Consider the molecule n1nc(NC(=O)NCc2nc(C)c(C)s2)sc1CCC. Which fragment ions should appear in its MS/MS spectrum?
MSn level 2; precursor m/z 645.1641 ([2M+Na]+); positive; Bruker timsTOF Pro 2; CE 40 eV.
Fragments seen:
major, >30%: 165.045 / 192.022
moderate, 5-30%: 166.038 / 193.016 / 190.001
Ion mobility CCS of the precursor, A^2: 249.2
